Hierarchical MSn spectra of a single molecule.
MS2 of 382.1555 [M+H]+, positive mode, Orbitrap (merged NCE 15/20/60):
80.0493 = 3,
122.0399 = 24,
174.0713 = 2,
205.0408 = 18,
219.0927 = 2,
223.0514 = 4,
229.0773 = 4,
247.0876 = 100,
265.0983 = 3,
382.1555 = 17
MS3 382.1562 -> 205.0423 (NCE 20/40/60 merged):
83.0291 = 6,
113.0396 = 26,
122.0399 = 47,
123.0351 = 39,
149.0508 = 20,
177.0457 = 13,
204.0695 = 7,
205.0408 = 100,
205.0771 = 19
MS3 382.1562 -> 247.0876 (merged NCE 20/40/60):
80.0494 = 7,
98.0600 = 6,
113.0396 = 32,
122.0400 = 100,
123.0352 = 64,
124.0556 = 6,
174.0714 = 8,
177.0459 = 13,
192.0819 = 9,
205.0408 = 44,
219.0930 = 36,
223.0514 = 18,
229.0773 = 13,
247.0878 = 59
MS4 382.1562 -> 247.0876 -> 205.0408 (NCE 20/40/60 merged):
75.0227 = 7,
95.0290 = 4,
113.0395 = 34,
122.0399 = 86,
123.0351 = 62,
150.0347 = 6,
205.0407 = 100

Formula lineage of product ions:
C21H21FN3O3+ -(C11H15NO)-> C10H6FN2O2+
C21H21FN3O3+ -(C8H9NO)-> C13H12FN2O2+ -(C3H6)-> C10H6FN2O2+
- Based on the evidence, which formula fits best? C21H20FN3O3
- Report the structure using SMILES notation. n1(-c2ccc(F)cc2)cc(OCCC)c(C(=O)Nc2cccc(C(C)=O)c2)n1
